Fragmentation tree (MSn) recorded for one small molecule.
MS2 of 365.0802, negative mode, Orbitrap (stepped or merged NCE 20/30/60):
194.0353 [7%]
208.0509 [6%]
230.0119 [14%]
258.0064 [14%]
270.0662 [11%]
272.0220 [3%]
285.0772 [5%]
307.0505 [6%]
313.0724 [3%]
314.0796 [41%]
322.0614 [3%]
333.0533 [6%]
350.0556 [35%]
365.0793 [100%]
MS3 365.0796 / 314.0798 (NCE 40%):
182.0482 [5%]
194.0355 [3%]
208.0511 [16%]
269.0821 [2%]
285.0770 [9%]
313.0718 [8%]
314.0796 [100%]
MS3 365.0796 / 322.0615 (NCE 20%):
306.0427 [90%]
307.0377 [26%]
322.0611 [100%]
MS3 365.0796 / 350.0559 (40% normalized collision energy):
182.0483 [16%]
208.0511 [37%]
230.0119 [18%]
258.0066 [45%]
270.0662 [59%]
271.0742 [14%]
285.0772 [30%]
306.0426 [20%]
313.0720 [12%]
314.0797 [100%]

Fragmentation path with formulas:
C19H14ClN4O2-, minus CH4Cl gives C18H10N4O2-
C19H14ClN4O2-, minus CH3 gives C18H11ClN4O2-
Q: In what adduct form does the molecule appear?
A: [M-H]-
Q: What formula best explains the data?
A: C19H15ClN4O2
Q: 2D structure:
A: c12ccncc1[nH]c1c(NC(=O)c3cccnc3C)c(OC)c(Cl)cc12
